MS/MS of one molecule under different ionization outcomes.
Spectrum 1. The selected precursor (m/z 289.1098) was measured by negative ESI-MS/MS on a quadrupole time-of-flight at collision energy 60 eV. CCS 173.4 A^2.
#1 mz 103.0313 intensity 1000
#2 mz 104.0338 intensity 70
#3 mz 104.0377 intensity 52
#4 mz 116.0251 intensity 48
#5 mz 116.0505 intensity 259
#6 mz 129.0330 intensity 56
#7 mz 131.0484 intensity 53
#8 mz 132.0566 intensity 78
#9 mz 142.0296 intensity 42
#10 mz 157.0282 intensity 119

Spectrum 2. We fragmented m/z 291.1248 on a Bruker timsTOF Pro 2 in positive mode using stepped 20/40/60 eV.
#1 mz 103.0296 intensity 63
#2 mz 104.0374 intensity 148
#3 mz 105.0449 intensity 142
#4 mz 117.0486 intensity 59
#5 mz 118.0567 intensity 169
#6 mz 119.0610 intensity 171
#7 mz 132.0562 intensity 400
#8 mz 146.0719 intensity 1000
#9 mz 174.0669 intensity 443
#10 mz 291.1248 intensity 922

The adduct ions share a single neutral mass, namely 290.1171 from 289.1098 as [M-H]-; 290.1175 from 291.1248 as [M+H]+.
formula	C17H14N4O
fragments	from the [M+H]+ precursor, 174.0669 C9H8N3O+; 146.0719 C8H8N3+; 132.0562 C7H6N3+; 119.0610 C7H7N2+; 104.0374 C6H4N2+
smiles	C#Cc1cccc(NC(=O)CN(C)c2ccc(C#N)nc2)c1
